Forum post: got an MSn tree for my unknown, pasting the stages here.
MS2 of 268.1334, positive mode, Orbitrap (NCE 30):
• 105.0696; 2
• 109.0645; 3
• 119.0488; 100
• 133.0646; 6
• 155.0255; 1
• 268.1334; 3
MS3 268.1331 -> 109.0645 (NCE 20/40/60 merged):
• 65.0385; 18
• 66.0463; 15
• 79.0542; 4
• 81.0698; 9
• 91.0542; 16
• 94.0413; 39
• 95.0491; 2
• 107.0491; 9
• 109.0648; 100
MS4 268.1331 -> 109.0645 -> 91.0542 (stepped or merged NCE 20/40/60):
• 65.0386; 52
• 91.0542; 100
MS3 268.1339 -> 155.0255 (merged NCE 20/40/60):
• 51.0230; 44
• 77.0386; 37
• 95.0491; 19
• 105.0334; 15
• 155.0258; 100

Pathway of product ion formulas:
C17H18NO2+ -(C10H9NO)-> C7H9O+ -(H2O)-> C7H7+
Adduct	[M+H]+
Formula	C17H17NO2
Smiles	Cc1cccc(C(=O)NC2COc3ccccc3C2)c1
